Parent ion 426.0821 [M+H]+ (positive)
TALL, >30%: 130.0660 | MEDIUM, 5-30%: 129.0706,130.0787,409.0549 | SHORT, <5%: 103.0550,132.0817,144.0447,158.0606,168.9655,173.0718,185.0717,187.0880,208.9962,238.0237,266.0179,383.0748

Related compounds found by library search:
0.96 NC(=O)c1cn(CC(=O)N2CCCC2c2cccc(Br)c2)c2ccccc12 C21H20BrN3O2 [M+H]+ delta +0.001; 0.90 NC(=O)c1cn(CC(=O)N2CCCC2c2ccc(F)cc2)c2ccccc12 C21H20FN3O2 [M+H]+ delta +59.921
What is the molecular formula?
C21H20BrN3O2
Main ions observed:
409.0549 C21H18BrN2O2+, 383.0748 C20H20BrN2O+, 173.0718 C10H9N2O+, 130.0787 C10H10+, 130.0660 C9H8N+, 129.0706 C10H9+
What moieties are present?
amide; benzene ring; indole; pyrrolidine; aryl bromide
Assigned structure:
NC(=O)c1cn(CC(=O)N2CCCC2c2ccccc2Br)c2ccccc12
Instrument:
Bruker timsTOF Pro 2
Collision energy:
40 eV
CCS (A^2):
192.0
